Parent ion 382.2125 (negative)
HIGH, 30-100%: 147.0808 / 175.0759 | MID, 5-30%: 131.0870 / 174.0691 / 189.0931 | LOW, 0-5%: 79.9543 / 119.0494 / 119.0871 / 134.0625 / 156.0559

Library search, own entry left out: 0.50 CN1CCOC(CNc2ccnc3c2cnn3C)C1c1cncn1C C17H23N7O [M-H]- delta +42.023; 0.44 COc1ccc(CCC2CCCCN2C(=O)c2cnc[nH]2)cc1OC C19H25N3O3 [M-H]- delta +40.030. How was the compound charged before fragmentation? [M-H]-. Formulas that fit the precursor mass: C17H38ClN3S2 (+0.5 ppm), C18H33F3NO2P (-0.8 ppm), C22H29N3O3 (-2.9 ppm), C13H34N7O2PS (-9.0 ppm); 46 CHNOPSFCl formulas within 10 ppm. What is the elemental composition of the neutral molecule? C22H29N3O3. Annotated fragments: 175.0759 C11H11O2-, 147.0808 C10H11O-, 131.0870 C10H11-. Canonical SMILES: CCn1nc(NC(=O)C2(c3ccc(OC)c(OC)c3)CCCC2)cc1C1CC1. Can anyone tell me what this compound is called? N-(5-cyclopropyl-1-ethyl-1H-pyrazol-3-yl)-1-(3,4-dimethoxyphenyl)cyclopentane-1-carboxamide. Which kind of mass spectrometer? Bruker timsTOF Pro 2. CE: 60 eV. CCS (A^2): 202.2.
